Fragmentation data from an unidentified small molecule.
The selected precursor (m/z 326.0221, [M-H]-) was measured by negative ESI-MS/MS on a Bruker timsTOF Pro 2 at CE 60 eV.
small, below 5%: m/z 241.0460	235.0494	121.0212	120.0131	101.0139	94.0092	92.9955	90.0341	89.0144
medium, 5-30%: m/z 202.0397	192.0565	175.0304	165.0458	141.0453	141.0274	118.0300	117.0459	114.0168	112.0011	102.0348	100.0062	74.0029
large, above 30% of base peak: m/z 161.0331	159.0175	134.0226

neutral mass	327.0289
fragments	161.0331 C6H4F3N2-; 159.0175 C6H2F3N2-; 141.0274 C6H3F2N2-; 102.0348 C7H4N-; 74.0029 C5N-
formula	C13H8F3N3O2S
smiles	N#Cc1cccc(S(=O)(=O)Nc2cc(C(F)(F)F)ccn2)c1
